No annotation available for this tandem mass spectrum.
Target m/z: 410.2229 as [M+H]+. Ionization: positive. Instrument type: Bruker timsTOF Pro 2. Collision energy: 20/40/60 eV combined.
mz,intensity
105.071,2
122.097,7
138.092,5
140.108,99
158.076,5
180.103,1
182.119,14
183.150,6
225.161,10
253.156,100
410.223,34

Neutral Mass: 409.2148
Formula: C19H31N5O3S
Rdbe: 7
Groups: amide, piperidine
Smiles: CC(=O)N1CCC(CCC(=O)N(C)CC(=O)Nc2nnc(CC(C)C)s2)CC1
